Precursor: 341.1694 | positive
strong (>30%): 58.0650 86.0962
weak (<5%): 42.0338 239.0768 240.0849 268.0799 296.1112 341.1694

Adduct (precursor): [M+H]+. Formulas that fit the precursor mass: C10H25N6O5P (-0.8 ppm), C16H27ClF2O3 (+1.3 ppm), C17H22F6 (-1.3 ppm), C15H27F2O4P (+1.8 ppm), C20H24N2OS (+3.5 ppm); 21 CHNOPSFCl formulas within 5 ppm. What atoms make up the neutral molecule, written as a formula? C20H24N2OS. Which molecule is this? Propionylpromazine. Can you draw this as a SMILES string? CCC(=O)c1ccc2c(c1)N(CCCN(C)C)c1ccccc1S2. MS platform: Orbitrap ID-X. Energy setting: NCE 30.
